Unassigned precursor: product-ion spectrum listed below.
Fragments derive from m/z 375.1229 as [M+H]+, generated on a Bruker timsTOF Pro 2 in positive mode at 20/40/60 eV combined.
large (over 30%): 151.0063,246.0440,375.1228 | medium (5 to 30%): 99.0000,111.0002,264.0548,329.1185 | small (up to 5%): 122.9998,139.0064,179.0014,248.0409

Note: [M+H]+ assumed; M = 375.1229 - 1.0073 = 374.1156 Da.
There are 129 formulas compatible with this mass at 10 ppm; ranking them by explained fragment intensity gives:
C10H19N10O2PS +1.5 ppm, 99%
C18H19ClN4O3 +2.8 ppm, 99%
C16H15F5N4O -2.6 ppm, 93%
C13H24F2N2O4S2 +2.9 ppm, 93%
Result: C18H19ClN4O3 (+2.8 ppm, RDBE 11). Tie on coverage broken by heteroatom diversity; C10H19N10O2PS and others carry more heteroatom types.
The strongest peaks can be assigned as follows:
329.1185 C17H18ClN4O+, loss of formic acid (or H2O + CO) (CH2O2)
246.0440 C12H9ClN3O+, loss of C6H11NO2
111.0002 C6H4Cl+, loss of C12H16N4O3
Substructure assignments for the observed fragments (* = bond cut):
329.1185 *C1(C)CCN(C(=O)c2nc(C3CC3)n(-c3ccccc3Cl)n2)C1
246.0440 *C(=O)c1nc(C2CC2)n(-c2ccccc2Cl)n1
111.0002 *c1ccccc1Cl
Conclusion: 1-[1-(2-chlorophenyl)-5-cyclopropyl-1H-1,2,4-triazole-3-carbonyl]-3-methylpyrrolidine-3-carboxylic acid, C18H19ClN4O3, c1cccc(-n2nc(C(=O)N3CCC(C)(C(=O)O)C3)nc2C2CC2)c1Cl.
